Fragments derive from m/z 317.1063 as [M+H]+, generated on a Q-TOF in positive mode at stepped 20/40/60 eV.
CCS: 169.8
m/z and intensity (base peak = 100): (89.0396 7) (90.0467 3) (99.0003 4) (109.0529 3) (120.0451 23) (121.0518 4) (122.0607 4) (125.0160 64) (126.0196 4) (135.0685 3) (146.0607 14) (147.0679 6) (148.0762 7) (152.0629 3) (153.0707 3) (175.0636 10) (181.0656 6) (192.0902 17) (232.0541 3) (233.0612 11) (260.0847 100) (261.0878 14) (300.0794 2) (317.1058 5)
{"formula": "C17H17ClN2O2", "name": "3-({2-[(3-chlorophenyl)methoxy]phenyl}amino)pyrrolidin-2-one", "smiles": "O=C1NCCC1Nc1ccccc1OCc1cccc(Cl)c1"}
